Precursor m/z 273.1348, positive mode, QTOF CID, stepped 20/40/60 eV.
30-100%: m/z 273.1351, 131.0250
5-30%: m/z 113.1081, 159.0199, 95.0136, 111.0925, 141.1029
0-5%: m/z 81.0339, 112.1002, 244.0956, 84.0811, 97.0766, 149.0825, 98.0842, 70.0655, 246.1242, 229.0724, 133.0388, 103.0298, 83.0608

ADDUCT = [M+H]+
FORMULA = C14H16N4O2
SMILES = CCN1CCN(c2oc(-c3ccco3)nc2C#N)CC1
